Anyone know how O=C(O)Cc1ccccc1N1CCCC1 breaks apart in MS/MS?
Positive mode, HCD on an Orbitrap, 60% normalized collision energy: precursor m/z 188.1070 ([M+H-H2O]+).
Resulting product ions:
160.1119 | 37% C11H14N+; 158.0962 | 13% C11H12N+; 130.0649 | 19% C9H8N+; 118.0649 | 83% C8H8N+; 117.0571 | 20% C8H7N+; 91.0539 | 100% C7H7+; 65.0383 | 8%
